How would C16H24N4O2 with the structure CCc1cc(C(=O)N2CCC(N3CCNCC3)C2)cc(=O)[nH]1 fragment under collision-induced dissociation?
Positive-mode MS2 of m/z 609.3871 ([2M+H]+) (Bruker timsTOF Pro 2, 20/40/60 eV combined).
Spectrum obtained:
[87.0923]=0.05 "C4H11N2+"
[122.0598]=0.03 "C7H8NO+"
[150.0578]=0.03
[305.1985]=1.00 "C16H25N4O2+"
